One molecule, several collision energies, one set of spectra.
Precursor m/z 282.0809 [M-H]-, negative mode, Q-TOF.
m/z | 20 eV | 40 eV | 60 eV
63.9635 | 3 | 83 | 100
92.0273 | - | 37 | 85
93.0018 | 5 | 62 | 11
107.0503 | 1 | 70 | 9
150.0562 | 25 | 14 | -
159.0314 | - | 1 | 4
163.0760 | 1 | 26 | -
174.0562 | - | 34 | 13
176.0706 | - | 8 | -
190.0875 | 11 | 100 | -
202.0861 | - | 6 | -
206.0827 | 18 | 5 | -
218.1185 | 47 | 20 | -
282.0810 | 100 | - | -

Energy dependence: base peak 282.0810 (C13H16NO4S-) at low CE -> 63.9635 (O2S-) at high CE.
formula	C13H17NO4S
smiles	COc1cccc(C(=O)NC2CCS(=O)(=O)C2C)c1
